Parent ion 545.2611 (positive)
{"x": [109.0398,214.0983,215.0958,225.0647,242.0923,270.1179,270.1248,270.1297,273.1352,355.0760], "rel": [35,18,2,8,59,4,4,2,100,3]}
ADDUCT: [2M+H]+
NEUTRAL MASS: 272.1273
FORMULA: C14H16N4O2
FRAGMENTS: 273.1352 C14H17N4O2+, 242.0923 C13H12N3O2+, 109.0398 C5H5N2O+
SMILES: Cn1cc(C(=O)Nc2ccc(CC(=O)NC)cc2)cn1
INSTRUMENT: Bruker timsTOF Pro 2
COLLISION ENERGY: stepped 20/40/60 eV
CCS: 224.4
